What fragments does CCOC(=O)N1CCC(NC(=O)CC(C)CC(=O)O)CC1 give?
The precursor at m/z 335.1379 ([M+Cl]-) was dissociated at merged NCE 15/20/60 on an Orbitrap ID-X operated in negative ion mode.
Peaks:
│ ProductMz │ I(rel) │ Ion │
│ 41.998 │ 9 │ CNO- │
│ 83.050 │ 6 │ C5H7O- │
│ 100.076 │ 6 │ C5H10NO- │
│ 125.071 │ 13 │ C6H9N2O- │
│ 183.149 │ 13 │ C10H19N2O- │
│ 239.139 │ 2 │ C12H19N2O3- │
│ 255.170 │ 4 │ C13H23N2O3- │
│ 299.161 │ 100 │ C14H23N2O5- │
